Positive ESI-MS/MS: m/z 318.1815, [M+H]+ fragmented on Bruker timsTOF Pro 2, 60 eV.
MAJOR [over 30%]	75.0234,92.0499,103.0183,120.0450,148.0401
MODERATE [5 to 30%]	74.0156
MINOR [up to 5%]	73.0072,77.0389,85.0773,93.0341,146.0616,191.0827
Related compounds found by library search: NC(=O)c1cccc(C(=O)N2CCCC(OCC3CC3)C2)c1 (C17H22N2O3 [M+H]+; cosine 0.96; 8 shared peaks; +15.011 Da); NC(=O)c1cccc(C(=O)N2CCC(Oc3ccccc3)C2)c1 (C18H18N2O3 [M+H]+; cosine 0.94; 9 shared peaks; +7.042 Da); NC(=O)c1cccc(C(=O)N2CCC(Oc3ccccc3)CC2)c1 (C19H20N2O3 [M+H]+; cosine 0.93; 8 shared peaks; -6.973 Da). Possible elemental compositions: C17H23N3O3 (+0.9 ppm), C10H23N9OS (-1.3 ppm), C12H24ClN7O (+3.6 ppm), C15H20FN7 (-6.9 ppm), C15H22F3N3O (+8.6 ppm); 23 CHNOPSFCl formulas within 10 ppm. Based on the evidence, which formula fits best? C17H23N3O3. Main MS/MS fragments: 148.0401 C8H6NO2+; 120.0450 C7H6NO+; 103.0183 C7H3O+; 92.0499 C6H6N+; 75.0234 C6H3+. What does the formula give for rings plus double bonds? 8. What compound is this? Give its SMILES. NC(=O)c1cccc(C(=O)N2CCN(C3CCCC3O)CC2)c1.
